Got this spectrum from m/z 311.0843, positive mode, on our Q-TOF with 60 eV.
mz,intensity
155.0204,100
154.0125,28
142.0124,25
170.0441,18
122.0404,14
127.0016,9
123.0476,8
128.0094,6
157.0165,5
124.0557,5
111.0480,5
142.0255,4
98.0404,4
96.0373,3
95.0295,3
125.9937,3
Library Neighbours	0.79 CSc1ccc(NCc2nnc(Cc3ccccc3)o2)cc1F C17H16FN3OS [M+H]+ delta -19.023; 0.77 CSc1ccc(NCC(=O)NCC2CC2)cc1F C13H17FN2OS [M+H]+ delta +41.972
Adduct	[M+H]+
Neutral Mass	310.0763
Formula	C12H14F4N2OS
Smiles	N(C)(CC(F)(F)F)C(=O)CNc1ccc(SC)c(F)c1
